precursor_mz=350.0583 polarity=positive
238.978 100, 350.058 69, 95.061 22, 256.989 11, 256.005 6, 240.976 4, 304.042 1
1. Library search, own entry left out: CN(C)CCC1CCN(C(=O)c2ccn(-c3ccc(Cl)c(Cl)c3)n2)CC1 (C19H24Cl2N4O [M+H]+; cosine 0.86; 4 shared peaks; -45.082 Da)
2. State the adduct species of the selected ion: [M+H]+
3. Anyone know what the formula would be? C15H13Cl2N5O
4. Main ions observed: 256.005 C10H8Cl2N3O+; 238.978 C10H5Cl2N2O+; 95.061 C5H7N2+
5. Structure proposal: O=C(NCCc1cn[nH]c1)c1cn(-c2ccc(Cl)c(Cl)c2)cn1
6. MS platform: Bruker timsTOF Pro 2
7. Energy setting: 20 eV
8. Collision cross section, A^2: 185.8
